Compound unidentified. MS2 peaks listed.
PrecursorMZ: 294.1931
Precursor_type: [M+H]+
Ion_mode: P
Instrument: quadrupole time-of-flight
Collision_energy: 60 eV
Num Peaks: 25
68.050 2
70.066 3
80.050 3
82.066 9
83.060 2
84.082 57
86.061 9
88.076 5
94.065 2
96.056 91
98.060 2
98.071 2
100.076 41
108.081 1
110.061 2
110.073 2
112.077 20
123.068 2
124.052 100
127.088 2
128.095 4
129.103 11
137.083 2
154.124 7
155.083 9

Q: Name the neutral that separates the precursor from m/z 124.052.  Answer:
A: C9H18N2O
Q: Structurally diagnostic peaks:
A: 100.076 = methylene-morpholinium
Q: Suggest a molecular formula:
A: C14H23N5O2
Q: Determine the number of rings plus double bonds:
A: 6
Q: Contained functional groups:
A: amide, tertiary amine, morpholine, pyrrolidine
Q: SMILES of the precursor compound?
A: Cc1n[nH]c(CC(=O)N2CC(C)C(N3CCOCC3)C2)n1
